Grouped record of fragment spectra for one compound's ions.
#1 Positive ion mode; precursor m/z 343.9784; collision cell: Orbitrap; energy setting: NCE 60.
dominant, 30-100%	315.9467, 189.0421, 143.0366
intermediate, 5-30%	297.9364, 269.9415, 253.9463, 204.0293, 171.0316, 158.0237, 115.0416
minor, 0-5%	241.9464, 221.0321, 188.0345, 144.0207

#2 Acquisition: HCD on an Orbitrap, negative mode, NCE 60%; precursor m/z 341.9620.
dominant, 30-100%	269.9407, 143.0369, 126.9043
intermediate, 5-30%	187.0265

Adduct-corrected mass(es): 342.9711 from 343.9784 as [M+H]+; 342.9693 from 341.9620 as [M-H]-.
FORMULA	C12H10INO3
FRAGMENTS	from the [M-H]- precursor, 269.9407 C9H5INO-, 187.0265 C10H5NO3-, 143.0369 C9H5NO-, 126.9043 I-
SMILES	CCOC(=O)c1c[nH]c2c(I)cccc2c1=O
